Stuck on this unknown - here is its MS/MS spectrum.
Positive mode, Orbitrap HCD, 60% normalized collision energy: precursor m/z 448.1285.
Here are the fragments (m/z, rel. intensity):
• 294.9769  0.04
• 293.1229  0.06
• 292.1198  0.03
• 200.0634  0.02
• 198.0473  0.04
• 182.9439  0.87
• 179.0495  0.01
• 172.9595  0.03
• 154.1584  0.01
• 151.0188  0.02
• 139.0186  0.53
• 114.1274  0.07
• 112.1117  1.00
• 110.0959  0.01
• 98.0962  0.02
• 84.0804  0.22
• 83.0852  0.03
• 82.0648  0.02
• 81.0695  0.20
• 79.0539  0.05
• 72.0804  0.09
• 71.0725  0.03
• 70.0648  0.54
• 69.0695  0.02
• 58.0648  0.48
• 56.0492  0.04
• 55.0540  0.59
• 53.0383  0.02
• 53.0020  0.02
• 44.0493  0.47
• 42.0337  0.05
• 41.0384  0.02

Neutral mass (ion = [M+H]+): 448.1285 - 1.0073 = 447.1212 Da.
Elemental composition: C23H27BrFNO2, +0.7 ppm, RDBE 10.
Product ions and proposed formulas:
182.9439 C7H4BrO+, loss of C16H24FNO
139.0186 C7H4FO2+, loss of C16H24BrN
112.1117 C7H14N+, loss of C16H14BrFO2
84.0804 C5H10N+, loss of C18H18BrFO2
81.0695 C6H9+, loss of C17H19BrFNO2
70.0648 C4H8N+, loss of C19H20BrFO2
58.0648 C3H8N+, loss of C20H20BrFO2
55.0540 C4H7+, loss of C19H21BrFNO2
44.0493 C2H6N+, loss of C21H22BrFO2
Bond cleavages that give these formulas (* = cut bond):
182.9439 *C(=O)c1ccc(Br)cc1
139.0186 *Oc1ccc(C(*)=O)c(F)c1
112.1117 *CCCN(C)CC=C
84.0804 *CN(C)CC=C
Ontology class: Benzophenones
Output: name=Ro 48-8071; formula=C23H27BrFNO2; smiles=C=CCN(C)CCCCCCOc1ccc(C(=O)c2ccc(Br)cc2)c(F)c1
